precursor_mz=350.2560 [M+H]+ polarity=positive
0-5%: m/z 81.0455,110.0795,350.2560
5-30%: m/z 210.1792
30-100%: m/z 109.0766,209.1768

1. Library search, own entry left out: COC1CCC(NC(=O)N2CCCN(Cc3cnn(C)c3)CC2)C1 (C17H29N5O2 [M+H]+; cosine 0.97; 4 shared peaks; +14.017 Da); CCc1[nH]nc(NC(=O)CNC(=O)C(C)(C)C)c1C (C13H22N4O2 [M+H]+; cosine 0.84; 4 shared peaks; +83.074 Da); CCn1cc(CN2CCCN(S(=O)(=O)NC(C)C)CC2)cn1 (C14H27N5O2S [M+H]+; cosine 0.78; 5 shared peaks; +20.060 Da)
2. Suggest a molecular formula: C18H31N5O2
3. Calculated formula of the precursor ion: C18H32N5O2+
4. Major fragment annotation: 209.1768 C11H21N4+, 109.0766 C6H9N2+
5. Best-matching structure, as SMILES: CCn1cc(CN2CCCN(C(=O)NC3CCCC3OC)CC2)cn1
6. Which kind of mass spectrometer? Bruker timsTOF Pro 2
7. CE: 20 eV
8. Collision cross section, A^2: 185.8
